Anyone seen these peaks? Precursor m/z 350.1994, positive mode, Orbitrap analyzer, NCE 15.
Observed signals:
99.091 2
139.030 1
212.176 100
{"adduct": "[M+H]+", "neutral_mass": "349.1914", "formula": "C17H24FN5O2", "precursor_ion": "C17H25FN5O2+", "smiles": "O=C(CN1CCN(C(=O)Nc2ccc(F)cn2)CC1)N1CCCCC1"}
